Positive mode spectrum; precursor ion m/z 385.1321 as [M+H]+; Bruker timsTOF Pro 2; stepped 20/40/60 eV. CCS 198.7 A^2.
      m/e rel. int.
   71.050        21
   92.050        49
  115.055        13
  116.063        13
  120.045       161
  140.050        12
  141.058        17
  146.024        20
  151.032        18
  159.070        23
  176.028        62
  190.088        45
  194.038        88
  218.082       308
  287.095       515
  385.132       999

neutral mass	384.1241
precursor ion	C21H22ClN2O3+
fragments	287.095 C16H16ClN2O+, 218.082 C12H12NO3+, 120.045 C7H6NO+
formula	C21H21ClN2O3
rdbe	12
groups	amide; benzene ring; aryl chloride
smiles	c1cc(Cl)cc2c1CCN(C(=O)c1cccc(NC(=O)C3CCCO3)c1)C2
